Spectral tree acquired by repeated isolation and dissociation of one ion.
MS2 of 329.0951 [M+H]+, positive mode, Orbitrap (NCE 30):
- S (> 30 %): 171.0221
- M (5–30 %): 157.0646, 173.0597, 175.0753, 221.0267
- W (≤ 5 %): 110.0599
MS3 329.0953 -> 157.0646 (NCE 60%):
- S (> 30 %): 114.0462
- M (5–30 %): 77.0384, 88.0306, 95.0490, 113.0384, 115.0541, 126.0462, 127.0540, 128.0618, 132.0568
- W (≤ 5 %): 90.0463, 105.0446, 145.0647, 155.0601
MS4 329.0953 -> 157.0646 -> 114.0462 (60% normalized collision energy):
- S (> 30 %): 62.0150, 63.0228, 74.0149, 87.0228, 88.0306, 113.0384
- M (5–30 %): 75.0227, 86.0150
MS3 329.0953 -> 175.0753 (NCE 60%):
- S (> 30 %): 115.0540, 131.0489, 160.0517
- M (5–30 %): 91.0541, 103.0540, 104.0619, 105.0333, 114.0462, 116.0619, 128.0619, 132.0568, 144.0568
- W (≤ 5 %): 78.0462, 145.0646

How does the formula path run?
C17H17N2O3S+ -(C6H8N2O2S)-> C11H9O+ -(C2H3O)-> C9H6+
FORMULA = C17H16N2O3S
SMILES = COc1ccc(S(=O)(=O)NCc2ccccn2)c2ccccc12
